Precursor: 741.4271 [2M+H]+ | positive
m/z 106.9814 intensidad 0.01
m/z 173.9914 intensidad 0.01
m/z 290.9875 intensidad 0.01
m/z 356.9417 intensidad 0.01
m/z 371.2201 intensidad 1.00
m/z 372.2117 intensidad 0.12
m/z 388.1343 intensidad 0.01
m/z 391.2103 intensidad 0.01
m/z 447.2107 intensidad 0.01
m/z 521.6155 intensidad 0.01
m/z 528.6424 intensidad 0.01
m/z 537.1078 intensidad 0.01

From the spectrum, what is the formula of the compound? C19H26N6O2. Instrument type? Bruker timsTOF Pro 2. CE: 20 eV. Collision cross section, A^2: 277.7.
